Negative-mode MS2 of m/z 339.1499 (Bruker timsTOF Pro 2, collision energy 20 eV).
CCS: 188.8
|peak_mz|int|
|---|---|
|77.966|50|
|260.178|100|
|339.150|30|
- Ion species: [M-H]-
- Write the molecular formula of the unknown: C15H24N4O3S
- List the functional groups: amide, tertiary amine, sulfonamide, benzene ring, piperazine
- Structure, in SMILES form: Cc1cc(NC(=O)C(C)N2CCN(S(N)(=O)=O)CC2)ccc1C
